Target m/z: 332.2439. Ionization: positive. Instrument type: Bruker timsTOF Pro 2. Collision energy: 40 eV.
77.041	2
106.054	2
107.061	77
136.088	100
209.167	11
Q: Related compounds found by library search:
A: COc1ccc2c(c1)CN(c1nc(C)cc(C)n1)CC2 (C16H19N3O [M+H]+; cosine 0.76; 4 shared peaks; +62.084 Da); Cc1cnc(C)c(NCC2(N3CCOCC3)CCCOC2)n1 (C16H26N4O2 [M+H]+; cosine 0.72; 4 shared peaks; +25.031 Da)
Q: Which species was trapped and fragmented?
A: [M+H]+
Q: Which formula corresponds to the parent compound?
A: C18H29N5O
Q: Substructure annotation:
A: lactam, secondary amine, tertiary amine, pyrazole
Q: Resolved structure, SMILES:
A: O=C1C(N(C)Cc2cnn3c2CNCC3)CCN1C1CCCCC1
Q: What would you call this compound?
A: 1-cyclohexyl-3-[methyl({4H,5H,6H,7H-pyrazolo[1,5-a]pyrazin-3-yl}methyl)amino]pyrrolidin-2-one
